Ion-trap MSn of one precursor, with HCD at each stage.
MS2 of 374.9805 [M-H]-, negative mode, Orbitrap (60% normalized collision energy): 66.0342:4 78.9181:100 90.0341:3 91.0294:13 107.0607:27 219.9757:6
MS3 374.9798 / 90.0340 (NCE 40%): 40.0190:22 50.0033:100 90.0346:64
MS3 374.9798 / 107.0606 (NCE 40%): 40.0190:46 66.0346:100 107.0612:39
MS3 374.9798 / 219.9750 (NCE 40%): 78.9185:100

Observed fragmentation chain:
C16H12BrN2O2S-, minus C10H8BrNO2S gives C6H4N-
C16H12BrN2O2S-, minus C10H5BrO2S gives C6H7N2-
- what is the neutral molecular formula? C16H13BrN2O2S
- Elucidated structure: Cc1cccc(NS(=O)(=O)c2ccc(Br)c3ccccc23)n1
